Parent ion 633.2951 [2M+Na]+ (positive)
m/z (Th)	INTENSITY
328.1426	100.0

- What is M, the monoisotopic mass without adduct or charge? 305.1528
- Which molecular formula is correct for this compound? C19H19N3O
- Fragment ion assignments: 328.1426 C19H19N3NaO+
- Instrument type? Bruker timsTOF Pro 2
- Which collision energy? 40 eV
- Collision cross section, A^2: 261.5
